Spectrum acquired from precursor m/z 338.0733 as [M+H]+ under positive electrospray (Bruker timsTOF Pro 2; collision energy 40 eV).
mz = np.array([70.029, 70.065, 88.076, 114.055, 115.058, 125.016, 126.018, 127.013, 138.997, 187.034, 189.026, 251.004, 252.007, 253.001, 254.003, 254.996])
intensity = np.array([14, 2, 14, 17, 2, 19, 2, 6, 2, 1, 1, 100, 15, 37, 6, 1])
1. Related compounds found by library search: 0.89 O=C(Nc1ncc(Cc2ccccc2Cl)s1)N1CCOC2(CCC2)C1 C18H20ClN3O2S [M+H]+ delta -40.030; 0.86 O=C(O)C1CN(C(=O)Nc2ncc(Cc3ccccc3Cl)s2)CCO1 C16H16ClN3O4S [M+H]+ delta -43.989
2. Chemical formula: C15H16ClN3O2S
3. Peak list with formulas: 251.004 C11H8ClN2OS+; 125.016 C7H6Cl+; 114.055 C5H8NO2+; 88.076 C4H10NO+; 70.029 C3H4NO+
4. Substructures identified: urea, benzene ring, morpholine, thiazole, aryl chloride
5. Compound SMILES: O=C(Nc1ncc(Cc2ccccc2Cl)s1)N1CCOCC1
